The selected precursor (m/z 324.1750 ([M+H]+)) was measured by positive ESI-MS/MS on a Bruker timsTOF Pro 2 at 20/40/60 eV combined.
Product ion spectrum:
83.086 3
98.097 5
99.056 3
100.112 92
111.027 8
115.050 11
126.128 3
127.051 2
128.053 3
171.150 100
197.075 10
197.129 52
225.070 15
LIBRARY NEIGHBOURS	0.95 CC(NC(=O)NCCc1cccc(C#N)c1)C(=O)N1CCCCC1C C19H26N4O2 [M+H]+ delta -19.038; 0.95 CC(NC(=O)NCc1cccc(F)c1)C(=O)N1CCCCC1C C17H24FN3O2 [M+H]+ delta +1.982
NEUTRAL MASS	323.1667
FORMULA	C16H25N3O2S
GROUPS	amide; urea; piperidine; thiophene
SMILES	c1ccc(CCNC(=O)NC(C)C(=O)N2CCCCC2C)s1
